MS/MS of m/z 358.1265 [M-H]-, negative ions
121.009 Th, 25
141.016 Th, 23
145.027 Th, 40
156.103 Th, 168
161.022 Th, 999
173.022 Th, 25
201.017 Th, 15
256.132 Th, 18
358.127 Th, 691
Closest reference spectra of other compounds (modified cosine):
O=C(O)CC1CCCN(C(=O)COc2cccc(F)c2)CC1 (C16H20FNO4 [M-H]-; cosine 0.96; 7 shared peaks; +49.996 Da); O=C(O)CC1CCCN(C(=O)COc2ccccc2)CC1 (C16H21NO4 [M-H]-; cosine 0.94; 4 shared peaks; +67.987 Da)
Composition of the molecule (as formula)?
C17H20F3NO4
Q: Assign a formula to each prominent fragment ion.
161.022 C7H4F3O-, 156.103 C8H14NO2-, 145.027 C7H4F3-
Name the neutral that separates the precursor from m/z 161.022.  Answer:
C10H15NO3
2D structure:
O=C(O)CCC1CCCN(C(=O)COc2cccc(C(F)(F)F)c2)C1
Which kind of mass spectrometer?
Bruker timsTOF Pro 2
Collision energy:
stepped 20/40/60 eV
Collision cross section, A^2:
191.6
